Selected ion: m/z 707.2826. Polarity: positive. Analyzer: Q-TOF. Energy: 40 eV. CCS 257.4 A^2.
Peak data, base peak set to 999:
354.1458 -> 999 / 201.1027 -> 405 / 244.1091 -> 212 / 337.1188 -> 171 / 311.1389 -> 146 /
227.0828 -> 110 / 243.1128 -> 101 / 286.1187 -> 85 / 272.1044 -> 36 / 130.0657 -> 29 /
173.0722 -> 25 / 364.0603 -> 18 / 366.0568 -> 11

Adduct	[2M+H]+
Formula	C19H19N3O4
Smiles	NC(=O)c1cn(CC(=O)N2CCOCC2c2ccco2)c2ccccc12
